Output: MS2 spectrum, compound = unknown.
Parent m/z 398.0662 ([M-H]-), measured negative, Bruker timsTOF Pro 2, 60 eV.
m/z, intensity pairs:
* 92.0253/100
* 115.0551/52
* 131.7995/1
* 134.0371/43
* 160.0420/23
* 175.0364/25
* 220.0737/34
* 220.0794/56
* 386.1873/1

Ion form [M-H]-; neutral M computed as 398.0662 + 1.0073 = 399.0735.
Of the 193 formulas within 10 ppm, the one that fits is C18H16F3NO4S (-4.4 ppm, RDBE 10).
How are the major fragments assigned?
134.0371 C8H6O2-, loss of C10H9F3NO2S
115.0551 C9H7-, loss of C9H8F3NO4S
92.0253 C6H4O-, loss of C12H11F3NO3S
Which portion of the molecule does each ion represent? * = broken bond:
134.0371 *COc1ccc(C(*)=O)cc1
92.0253 *Oc1ccc(*)cc1
Solution: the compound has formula C18H16F3NO4S and SMILES O=C(NC1CS(=O)(=O)Cc2ccccc21)c1ccc(OCC(F)(F)F)cc1.
